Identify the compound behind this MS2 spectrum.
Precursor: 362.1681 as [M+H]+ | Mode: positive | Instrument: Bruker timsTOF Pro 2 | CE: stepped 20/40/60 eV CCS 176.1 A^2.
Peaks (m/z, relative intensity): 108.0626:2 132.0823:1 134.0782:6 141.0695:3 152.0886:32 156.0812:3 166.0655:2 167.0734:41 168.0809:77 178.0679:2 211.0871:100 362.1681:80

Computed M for [M+H]+: 362.1681 - 1.0073 = 361.1608
Mass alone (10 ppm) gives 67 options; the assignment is C19H21F2N3O2, error +1.8 ppm, RDBE 10.
Main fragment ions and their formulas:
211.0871 C13H11N2O+, loss of C6H11F2NO
168.0809 C12H10N+, loss of C7H12F2N2O2
167.0734 C12H9N+, loss of C7H13F2N2O2
156.0812 C11H10N+, loss of C8H12F2N2O2
152.0886 C6H12F2NO+, loss of C13H10N2O
134.0782 C6H10F2N+, loss of C13H12N2O2
Substructures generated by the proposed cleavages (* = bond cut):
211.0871 *C(=O)NCc1cccc(-c2ccccn2)c1
168.0809 *Cc1cccc(-c2ccccn2)c1
167.0734 *Cc1cccc(-c2ccccn2)c1
156.0812 *c1cccc(-c2ccccn2)c1
ID: CC1(C(F)F)CN(C(=O)NCc2cccc(-c3ccccn3)c2)CCO1  FORMULA: C19H21F2N3O2
